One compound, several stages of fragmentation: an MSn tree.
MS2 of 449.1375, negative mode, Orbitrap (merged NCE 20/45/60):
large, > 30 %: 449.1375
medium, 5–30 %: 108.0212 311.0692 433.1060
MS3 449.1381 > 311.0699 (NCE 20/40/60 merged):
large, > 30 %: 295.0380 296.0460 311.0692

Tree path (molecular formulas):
C24H22ClN4O3- -(C8H10O2)-> C16H12ClN4O-
Adduct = [M-H]-
Formula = C24H23ClN4O3
Smiles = COc1cc(OC)cc(C(=O)Nc2ccc(Cl)c(-c3nc4ccc(N(C)C)cc4[nH]3)c2)c1
Name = HhAntag
